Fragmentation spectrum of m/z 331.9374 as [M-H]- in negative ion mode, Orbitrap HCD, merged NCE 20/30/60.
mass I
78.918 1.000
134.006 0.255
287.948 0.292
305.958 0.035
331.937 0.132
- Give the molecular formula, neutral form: C14H8BrNO2S
- Major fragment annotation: 287.948 C13H7BrNS-; 134.006 C7H4NS-; 78.918 Br-
- Which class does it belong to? Organoheterocyclic compounds / Benzothiazoles
- What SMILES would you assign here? O=C(O)c1ccc2nc(-c3ccccc3Br)sc2c1
